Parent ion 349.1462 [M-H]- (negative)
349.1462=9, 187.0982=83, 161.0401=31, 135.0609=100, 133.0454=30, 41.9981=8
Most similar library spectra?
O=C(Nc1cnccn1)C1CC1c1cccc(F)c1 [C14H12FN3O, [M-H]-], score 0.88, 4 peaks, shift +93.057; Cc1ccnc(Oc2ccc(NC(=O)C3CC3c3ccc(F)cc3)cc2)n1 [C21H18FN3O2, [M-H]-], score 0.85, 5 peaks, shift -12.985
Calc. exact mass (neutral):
350.1543
Which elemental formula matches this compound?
C20H19FN4O
Interpreted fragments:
187.0982 C10H11N4-; 135.0609 C9H8F-; 133.0454 C9H6F-; 41.9981 CNO-
Translate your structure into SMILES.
Cc1cc(C)n(-c2ccc(NC(=O)C3CC3c3ccc(F)cc3)cn2)n1
MS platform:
Orbitrap ID-X
Collision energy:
NCE 45%
